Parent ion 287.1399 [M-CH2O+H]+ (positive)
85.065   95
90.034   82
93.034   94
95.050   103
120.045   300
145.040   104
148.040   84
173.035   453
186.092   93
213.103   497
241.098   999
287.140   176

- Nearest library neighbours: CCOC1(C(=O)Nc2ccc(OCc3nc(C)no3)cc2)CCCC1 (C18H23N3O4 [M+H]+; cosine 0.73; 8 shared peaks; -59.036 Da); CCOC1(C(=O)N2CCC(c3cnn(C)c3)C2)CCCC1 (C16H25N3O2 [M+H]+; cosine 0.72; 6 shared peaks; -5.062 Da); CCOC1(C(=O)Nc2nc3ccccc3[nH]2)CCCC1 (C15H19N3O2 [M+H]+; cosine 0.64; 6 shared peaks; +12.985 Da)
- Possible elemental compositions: C9H22ClFN6O3 (+1.9 ppm), C17H20N2O4 (+2.8 ppm), C11H22F2N2O6 (-4.4 ppm), C13H24F3O3P (+5.3 ppm); 46 CHNOPSFCl formulas within 10 ppm
- Anyone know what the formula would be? C17H20N2O4
- What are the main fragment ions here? 241.098 C14H13N2O2+, 213.103 C13H13N2O+, 173.035 C9H5N2O2+, 145.040 C8H5N2O+, 120.045 C7H6NO+
- What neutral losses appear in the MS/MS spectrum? C2H6O (ethanol) to 241.098
- Which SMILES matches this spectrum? c1(C2COc3ccccc3O2)noc(C2(OCC)CCCC2)n1
- Which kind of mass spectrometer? Bruker timsTOF Pro 2
- CE: 20/40/60 eV combined
- CCS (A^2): 168.8
